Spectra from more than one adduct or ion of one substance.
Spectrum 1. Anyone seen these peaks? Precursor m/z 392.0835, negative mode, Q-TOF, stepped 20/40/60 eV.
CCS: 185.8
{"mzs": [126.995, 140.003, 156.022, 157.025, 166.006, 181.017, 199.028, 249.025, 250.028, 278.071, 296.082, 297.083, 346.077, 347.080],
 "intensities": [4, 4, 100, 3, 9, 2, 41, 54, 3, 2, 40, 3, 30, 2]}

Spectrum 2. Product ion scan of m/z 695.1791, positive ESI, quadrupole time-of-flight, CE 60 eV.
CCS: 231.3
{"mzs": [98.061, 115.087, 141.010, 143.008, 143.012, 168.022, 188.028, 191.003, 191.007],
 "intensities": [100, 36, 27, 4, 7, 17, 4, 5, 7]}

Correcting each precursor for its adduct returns 347.0853 from 392.0835 as [M+HCOO]-; 347.0859 from 695.1791 as [2M+H]+.
1. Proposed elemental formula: C14H16ClF2N3O3
2. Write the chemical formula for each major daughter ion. from the [M+HCOO]- precursor, 346.077 C14H15ClF2N3O3-; 249.025 C9H8ClF2N2O2-; 199.028 C8H8ClN2O2-; 166.006 C8H5ClNO-; 156.022 C7H7ClNO-
3. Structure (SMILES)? CN1CC(NC(=O)NCc2cc(Cl)ccc2OC(F)F)CC1=O
